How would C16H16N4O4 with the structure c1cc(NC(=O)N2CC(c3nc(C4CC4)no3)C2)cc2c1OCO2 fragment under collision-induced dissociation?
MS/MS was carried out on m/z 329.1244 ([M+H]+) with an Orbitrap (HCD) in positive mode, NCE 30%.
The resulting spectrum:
| Mass | Relative intensity % |
| ----- | ----- |
| 41.038 | 2 |
| 55.018 | 21 |
| 83.060 | 4 |
| 95.060 | 70 |
| 136.039 | 2 |
| 137.071 | 100 |
| 150.055 | 4 |
| 164.034 | 17 |
| 166.097 | 19 |
| 192.077 | 2 |
| 210.088 | 4 |
